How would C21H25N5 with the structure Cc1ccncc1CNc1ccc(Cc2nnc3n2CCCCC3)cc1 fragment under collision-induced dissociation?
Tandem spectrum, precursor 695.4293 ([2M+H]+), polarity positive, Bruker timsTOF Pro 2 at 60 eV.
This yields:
high (>30%): 348.2175 [C21H26N5+], 243.1614 [C14H19N4+] | mid (5-30%): 106.0645 [C7H8N+] | low (<5%): 211.1239 [C14H15N2+], 346.1986, 244.1603
CCS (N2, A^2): 264.2
